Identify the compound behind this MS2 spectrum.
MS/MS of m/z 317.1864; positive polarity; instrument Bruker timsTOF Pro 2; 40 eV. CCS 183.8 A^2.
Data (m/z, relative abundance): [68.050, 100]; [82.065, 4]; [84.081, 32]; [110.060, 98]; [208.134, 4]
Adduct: [M+H]+
Neutral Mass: 316.1787
Precursor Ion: C18H25N2O3+
Fragments: 208.134 C12H18NO2+, 110.060 C6H8NO+, 84.081 C5H10N+, 82.065 C5H8N+, 68.050 C4H6N+
Diagnostic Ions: 84.081 = tetrahydropyridinium (piperidine type)
Formula: C18H24N2O3
Rdbe: 8
Groups: methoxy; tertiary amine; benzene ring; piperidine
Smiles: COc1ccc(OC2CCN(Cc3c(C)noc3C)CC2)cc1
